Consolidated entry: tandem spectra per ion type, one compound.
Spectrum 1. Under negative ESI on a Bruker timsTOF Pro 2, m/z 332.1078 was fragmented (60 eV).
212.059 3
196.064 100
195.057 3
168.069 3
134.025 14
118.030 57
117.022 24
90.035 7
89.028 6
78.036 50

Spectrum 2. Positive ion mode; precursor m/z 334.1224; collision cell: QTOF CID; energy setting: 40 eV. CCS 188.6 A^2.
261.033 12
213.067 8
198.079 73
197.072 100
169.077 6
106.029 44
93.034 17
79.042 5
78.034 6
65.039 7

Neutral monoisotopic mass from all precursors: 333.1151 from 332.1078 as [M-H]-; 333.1151 from 334.1224 as [M+H]+.
{"formula": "C16H19N3O3S", "fragments": "from the [M-H]- precursor, 196.064 C12H8N2O-, 118.030 C7H4NO-, 117.022 C7H3NO-, 90.035 C6H4N-, 78.036 C5H4N-", "smiles": "CC(C)N(C)S(=O)(=O)c1ccc(NC(=O)c2ccncc2)cc1"}
